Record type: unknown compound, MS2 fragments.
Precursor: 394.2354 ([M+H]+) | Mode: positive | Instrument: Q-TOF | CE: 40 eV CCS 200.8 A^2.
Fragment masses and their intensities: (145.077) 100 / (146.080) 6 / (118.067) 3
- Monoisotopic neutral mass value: 393.2277
- Composition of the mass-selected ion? C21H28N7O+
- What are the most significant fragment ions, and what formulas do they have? 145.077 C9H9N2+
- Calculated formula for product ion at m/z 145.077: C9H9N2+
- Seeing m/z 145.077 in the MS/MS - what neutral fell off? C12H19N5O
- Determine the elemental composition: C21H27N7O
- Compute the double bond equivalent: 12
- Can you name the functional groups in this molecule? amide; secondary amine; benzene ring; pyrrolidine; pyrazole; pyrimidine
- Elucidated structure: CNC(=O)c1nc(C)c(C)c(N2CCC(NCc3nn(C)c4ccccc34)C2)n1
